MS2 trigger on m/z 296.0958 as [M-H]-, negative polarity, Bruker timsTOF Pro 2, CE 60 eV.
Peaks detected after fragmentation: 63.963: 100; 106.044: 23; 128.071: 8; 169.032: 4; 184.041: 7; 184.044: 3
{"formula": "C14H19NO4S", "smiles": "c1ccc(CC)c(S(=O)(=O)N2CCCC2(C)C(=O)O)c1", "name": "(2S)-1-(2-ethylbenzenesulfonyl)-2-methylpyrrolidine-2-carboxylic acid"}
